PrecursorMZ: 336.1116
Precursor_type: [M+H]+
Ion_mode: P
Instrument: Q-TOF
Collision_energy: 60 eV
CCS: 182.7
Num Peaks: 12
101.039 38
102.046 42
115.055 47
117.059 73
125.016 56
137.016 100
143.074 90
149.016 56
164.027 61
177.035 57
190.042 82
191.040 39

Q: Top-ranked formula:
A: C16H18ClN3O3
Q: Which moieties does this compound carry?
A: methoxy, benzene ring, morpholine, pyrimidine, aryl chloride
Q: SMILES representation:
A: c1(Cl)ccc(C2CN(c3cc(O)nc(COC)n3)CCO2)cc1
